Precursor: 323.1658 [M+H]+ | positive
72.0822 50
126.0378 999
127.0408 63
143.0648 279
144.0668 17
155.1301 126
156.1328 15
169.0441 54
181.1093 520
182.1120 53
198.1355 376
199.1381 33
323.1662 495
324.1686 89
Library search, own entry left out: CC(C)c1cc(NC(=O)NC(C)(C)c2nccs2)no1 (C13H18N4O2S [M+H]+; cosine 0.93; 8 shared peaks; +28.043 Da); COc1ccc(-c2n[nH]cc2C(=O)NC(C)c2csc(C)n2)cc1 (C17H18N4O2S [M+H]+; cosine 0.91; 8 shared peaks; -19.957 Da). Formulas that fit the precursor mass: C9H17F3N10 (-1.4 ppm), C14H22N6OS (+2.9 ppm), C9H22F4N6S (+7.0 ppm), C15H27FO4S (-9.0 ppm), C11H18N10O2 (-9.0 ppm); 36 CHNOPSFCl formulas within 10 ppm. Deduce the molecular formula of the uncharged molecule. C14H22N6OS. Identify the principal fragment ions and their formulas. 198.1355 C8H16N5O+; 181.1093 C8H13N4O+; 169.0441 C7H9N2OS+; 155.1301 C7H15N4+; 143.0648 C6H11N2S+; 126.0378 C6H8NS+; 72.0822 C4H10N+. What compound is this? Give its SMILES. n1ccsc1C(C)(C)NC(=O)Nc1cnn(CCN(C)C)c1. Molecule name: 3-{1-[2-(dimethylamino)ethyl]-1H-pyrazol-4-yl}-1-[2-(1,3-thiazol-2-yl)propan-2-yl]urea. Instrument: Bruker timsTOF Pro 2. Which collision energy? 20 eV. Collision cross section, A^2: 184.8.
